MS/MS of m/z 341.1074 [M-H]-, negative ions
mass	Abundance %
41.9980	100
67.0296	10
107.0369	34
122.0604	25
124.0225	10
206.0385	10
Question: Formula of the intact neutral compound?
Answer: C17H18N4O2S
Question: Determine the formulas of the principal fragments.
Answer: 124.0225 C6H6NS-, 67.0296 C3H3N2-, 41.9980 CNO-
Question: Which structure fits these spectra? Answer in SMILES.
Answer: COc1ccccc1NC(=O)NCC(c1cccs1)n1cccn1
Question: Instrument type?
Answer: Orbitrap ID-X
Question: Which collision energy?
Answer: NCE 30
